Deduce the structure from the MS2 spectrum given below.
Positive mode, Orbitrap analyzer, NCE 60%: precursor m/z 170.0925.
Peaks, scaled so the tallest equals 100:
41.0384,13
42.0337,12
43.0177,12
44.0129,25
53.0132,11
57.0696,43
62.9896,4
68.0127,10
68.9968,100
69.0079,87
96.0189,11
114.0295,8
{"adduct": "[M+H]+", "neutral_mass": "169.0851", "precursor_ion": "C7H12N3O2+", "fragments": "96.0189 C3H2N3O+, 57.0696 C4H9+, 41.0384 C3H5+", "diagnostic_ions": "57.0696 = butyl cation", "formula": "C7H11N3O2", "rdbe": "4", "groups": "carboxylic acid", "smiles": "CC(C)(C)n1cc(C(=O)O)nn1"}
